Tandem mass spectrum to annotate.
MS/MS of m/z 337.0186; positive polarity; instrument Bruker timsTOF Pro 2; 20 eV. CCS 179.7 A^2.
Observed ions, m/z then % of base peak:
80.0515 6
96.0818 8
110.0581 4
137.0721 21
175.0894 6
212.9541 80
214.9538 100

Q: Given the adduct [M+H]+, what is the neutral mass? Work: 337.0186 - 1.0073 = 336.0113 Da.
Elemental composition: C14H13BrN2O3, +1.1 ppm, RDBE 9.
Assigned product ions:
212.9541 C8H6BrO2+, loss of C6H8N2O
137.0721 C7H9N2O+, loss of C7H5BrO2
110.0581 C6H8NO+, loss of C8H6BrNO2
96.0818 C6H10N+, loss of C8H4BrNO3
Which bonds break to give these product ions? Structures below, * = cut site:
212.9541 *Cc1cc(Br)c2c(c1)OCO2
137.0721 *CNC(=O)C1(C#N)CCC1
110.0581 *C(=O)C1(C#N)CCC1
Spectrum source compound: N#CC1(C(=O)NCc2cc(Br)c3c(c2)OCO3)CCC1, C14H13BrN2O3.
